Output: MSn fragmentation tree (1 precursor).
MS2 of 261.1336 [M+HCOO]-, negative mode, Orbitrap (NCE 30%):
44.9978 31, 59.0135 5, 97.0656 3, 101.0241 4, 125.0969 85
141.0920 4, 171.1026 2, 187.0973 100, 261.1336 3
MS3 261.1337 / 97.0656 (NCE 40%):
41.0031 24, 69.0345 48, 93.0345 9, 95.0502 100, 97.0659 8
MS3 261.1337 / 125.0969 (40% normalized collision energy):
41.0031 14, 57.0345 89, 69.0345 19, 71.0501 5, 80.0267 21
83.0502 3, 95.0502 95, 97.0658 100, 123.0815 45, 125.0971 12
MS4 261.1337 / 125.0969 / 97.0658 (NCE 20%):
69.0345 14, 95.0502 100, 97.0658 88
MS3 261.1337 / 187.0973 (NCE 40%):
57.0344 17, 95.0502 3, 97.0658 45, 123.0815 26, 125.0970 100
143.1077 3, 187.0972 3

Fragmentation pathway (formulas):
C12H21O6-, minus C6H12O5 gives C6H9O-
C12H21O6-, minus C4H8O5 gives C8H13O-, minus C2H4 gives C6H9O-
C12H21O6-, minus C3H6O2 gives C9H15O4-
Formula: C11H20O4. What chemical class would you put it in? Lipids and lipid-like molecules > Fatty Acyls > Fatty alcohols. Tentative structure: CCCCCC(O)C1CC(CO)OC1=O.
